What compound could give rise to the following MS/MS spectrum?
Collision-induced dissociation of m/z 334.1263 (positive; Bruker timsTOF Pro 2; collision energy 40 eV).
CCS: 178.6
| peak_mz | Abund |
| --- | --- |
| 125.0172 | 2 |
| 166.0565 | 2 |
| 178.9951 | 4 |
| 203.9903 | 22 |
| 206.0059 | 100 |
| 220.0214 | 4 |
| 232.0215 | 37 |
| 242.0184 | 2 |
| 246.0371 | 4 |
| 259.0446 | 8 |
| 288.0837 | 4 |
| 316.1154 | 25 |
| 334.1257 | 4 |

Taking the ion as [M+H]+, the neutral mass is 334.1263 - 1.0073 = 333.1190 Da.
With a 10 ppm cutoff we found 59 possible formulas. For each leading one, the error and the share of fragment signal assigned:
C21H19NOS +0.9 ppm, 98%
C13H20F5NOS +1.3 ppm, 98%
C11H17F2N7OS +2.1 ppm, 100%
C13H23N3O3S2 +2.8 ppm, 98%
Fragment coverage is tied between C13H23N3O3S2 and C11H17F2N7OS; the assignment is C13H23N3O3S2 (+2.8 ppm, RDBE 4).
Fragment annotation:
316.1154 C13H22N3O2S2+, loss of water (H2O)
288.0837 C11H18N3O2S2+, loss of C2H6O
246.0371 C8H12N3O2S2+, loss of C5H12O
232.0215 C7H10N3O2S2+, loss of C6H14O
220.0214 C6H10N3O2S2+, loss of C7H14O
The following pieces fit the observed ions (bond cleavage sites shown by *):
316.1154 *C1CN(c2nc(C)c(S(N)(=O)=O)s2)CCC1C(C)(C)C
288.0837 *C(CCN(*)c1nc(C)c(S(N)(=O)=O)s1)C(C)(C)C
232.0215 *CCN(C*)c1nc(C)c(S(N)(=O)=O)s1
The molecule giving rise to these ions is Cc1nc(N2CCC(C(C)(C)C)C(O)C2)sc1S(N)(=O)=O (C13H23N3O3S2).
